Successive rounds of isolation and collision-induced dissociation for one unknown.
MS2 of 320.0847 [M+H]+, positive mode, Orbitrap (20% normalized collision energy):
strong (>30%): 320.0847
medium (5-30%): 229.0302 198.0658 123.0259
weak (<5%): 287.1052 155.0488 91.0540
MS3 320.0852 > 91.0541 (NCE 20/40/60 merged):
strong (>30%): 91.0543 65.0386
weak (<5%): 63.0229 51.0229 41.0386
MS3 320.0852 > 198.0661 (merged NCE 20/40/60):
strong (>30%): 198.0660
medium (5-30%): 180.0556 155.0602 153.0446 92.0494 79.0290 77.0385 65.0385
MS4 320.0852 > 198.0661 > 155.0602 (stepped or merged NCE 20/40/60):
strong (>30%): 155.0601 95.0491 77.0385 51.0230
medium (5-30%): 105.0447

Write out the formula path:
C18H14N3OS+ -(C11H7N3OS)-> C7H7+
C18H14N3OS+ -(C7H6S)-> C11H8N3O+ -(CHNO)-> C10H7N2+
FORMULA: C18H13N3OS
SMILES: O=c1c2ccccc2nc2ccc(SCc3ccccc3)nn12
